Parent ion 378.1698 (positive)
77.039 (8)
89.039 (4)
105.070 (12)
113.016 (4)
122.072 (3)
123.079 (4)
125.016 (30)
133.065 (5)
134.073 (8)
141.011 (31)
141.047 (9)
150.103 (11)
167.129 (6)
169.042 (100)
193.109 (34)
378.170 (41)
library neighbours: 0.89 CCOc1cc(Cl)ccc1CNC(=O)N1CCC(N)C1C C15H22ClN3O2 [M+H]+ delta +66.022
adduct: [M+H]+
neutral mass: 377.1619
formula: C18H24ClN5O2
fragments: 193.109 C9H13N4O+; 169.042 C9H10ClO+; 141.011 C7H6ClO+; 125.016 C7H6Cl+; 105.070 C8H9+
diagnostic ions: 125.016 = chlorobenzyl, 77.039 = phenyl
smiles: CCOc1cc(Cl)ccc1CNC(=O)N1CCC(c2nncn2C)CC1
name: N-[(4-chloro-2-ethoxyphenyl)methyl]-4-(4-methyl-4H-1,2,4-triazol-3-yl)piperidine-1-carboxamide
instrument: Bruker timsTOF Pro 2
collision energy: 20/40/60 eV combined
ccs: 180.7
